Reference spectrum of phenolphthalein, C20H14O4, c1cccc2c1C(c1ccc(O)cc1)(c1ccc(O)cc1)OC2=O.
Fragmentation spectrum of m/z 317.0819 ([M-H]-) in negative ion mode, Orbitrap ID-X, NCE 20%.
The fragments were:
| m/z | Abundance [%] |
| ----- | ----- |
| 93.034 | 100 |
| 272.083 | 2 |
| 273.091 | 12 |
